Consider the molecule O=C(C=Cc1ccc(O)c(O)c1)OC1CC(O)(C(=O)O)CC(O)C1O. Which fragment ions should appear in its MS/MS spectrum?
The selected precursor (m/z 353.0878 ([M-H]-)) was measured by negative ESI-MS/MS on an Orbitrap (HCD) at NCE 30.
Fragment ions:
135.045 23
155.035 2
161.024 4
173.045 3
179.034 74
191.056 100
